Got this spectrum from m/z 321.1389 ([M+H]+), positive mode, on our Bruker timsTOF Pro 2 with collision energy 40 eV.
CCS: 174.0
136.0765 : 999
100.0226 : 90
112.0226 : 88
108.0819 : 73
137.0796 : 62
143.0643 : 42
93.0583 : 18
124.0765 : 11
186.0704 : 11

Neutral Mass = 320.1307
Formula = C15H20N4O2S
Name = 1-[(4,6-dimethyl-2-oxo-1,2-dihydropyridin-3-yl)methyl]-3-methyl-3-[(2-methyl-1,3-thiazol-5-yl)methyl]urea
Smiles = Cc1cc(C)c(CNC(=O)N(C)Cc2cnc(C)s2)c(=O)[nH]1
